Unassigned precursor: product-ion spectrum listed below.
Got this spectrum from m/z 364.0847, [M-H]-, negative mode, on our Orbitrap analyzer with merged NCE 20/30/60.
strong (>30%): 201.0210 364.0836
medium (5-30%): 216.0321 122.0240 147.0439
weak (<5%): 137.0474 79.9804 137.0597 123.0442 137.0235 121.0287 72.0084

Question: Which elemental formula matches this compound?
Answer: C17H19NO6S
Question: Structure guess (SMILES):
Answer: COc1ccc(OC)c(S(=O)(=O)NC(Cc2ccccc2)C(=O)O)c1
